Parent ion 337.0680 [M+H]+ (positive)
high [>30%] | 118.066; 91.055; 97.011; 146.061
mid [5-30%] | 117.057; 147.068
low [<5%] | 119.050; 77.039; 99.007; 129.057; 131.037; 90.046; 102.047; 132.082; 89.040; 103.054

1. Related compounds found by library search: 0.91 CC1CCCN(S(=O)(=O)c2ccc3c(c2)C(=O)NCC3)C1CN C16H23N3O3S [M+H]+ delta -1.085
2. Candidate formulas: C15H13F5OS (0.0 ppm), C15H16N2O3S2 (+1.5 ppm), C19H12O6 (-7.9 ppm); 113 CHNOPSFCl formulas within 10 ppm
3. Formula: C15H16N2O3S2
4. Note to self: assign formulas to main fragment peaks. 147.068 C9H9NO+; 146.061 C9H8NO+; 119.050 C8H7O+; 118.066 C8H8N+; 117.057 C8H7N+; 97.011 C5H5S+; 91.055 C7H7+
5. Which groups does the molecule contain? lactam; sulfonamide; benzene ring; thiophene
6. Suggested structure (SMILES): CN(Cc1ccsc1)S(=O)(=O)c1ccc2c(c1)C(=O)NCC2
7. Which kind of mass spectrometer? Bruker timsTOF Pro 2
8. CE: 60 eV
9. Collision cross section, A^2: 168.7
